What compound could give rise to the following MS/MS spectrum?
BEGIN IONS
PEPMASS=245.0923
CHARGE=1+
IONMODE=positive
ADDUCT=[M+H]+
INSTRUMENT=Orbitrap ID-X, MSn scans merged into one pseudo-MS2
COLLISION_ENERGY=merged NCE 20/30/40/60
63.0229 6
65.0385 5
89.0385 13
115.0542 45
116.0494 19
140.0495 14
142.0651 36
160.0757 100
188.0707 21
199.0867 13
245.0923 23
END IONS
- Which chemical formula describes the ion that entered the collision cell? C13H13N2O3+
- Main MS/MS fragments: 199.0867 C12H11N2O+; 142.0651 C10H8N+; 140.0495 C10H6N+
- Loss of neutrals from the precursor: CH2O2 (formic acid (or H2O + CO)) to 199.0867
- Which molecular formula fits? C13H12N2O3
- What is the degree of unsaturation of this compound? 9
- Which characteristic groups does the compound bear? carboxylic acid; amide; benzene ring; pyridine
- Canonical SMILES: Cc1cc(C(=O)NCC(=O)O)nc2ccccc12
